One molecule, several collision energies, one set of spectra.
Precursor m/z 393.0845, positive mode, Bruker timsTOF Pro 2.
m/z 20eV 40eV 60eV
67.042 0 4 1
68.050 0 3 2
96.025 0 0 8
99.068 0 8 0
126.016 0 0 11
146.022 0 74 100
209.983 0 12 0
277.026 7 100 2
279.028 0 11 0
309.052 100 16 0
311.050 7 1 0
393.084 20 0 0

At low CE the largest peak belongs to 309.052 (C11H12F3N2O3S+); by high CE, 146.022 (C6H3F3N+) is largest.
- Which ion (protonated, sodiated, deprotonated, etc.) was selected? [M+H]+
- Interpreted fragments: 309.052 C11H12F3N2O3S+, 277.026 C10H8F3N2O2S+, 209.983 C6H3F3NO2S+, 146.022 C6H3F3N+
- Provide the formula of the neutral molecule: C14H15F3N4O4S
- Propose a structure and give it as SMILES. COC1CC(c2nc(C)no2)N(S(=O)(=O)c2ccc(C(F)(F)F)nc2)C1
- Record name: 5-{[(2R,4S)-4-methoxy-2-(3-methyl-1,2,4-oxadiazol-5-yl)pyrrolidin-1-yl]sulfonyl}-2-(trifluoromethyl)pyridine
